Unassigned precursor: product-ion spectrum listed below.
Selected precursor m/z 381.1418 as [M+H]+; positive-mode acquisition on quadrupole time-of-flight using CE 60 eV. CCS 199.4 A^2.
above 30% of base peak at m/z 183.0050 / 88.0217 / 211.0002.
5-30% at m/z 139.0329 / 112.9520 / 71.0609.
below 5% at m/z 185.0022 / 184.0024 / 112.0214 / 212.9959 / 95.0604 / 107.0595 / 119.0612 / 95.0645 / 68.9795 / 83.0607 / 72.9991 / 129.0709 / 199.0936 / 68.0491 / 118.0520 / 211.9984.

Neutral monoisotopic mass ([M+H]+): 381.1418 - 1.0073 = 380.1345 Da
Of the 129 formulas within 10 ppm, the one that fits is C17H24N4O2S2 (+1.2 ppm, RDBE 8).
MS2 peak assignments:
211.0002 C8H7N2OS2+, loss of C9H18N2O
183.0050 C7H7N2S2+, loss of C10H18N2O2
71.0609 C3H7N2+, loss of C14H18N2O2S2
Proposed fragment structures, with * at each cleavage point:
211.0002 *C(=O)c1cc2sc(N(C)C)nc2s1
183.0050 *c1cc2sc(N(C)C)nc2s1
Taken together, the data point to CN(C)c1nc2sc(C(=O)NC3CCC(=O)NC3C(C)(C)C)cc2s1 (C17H24N4O2S2).
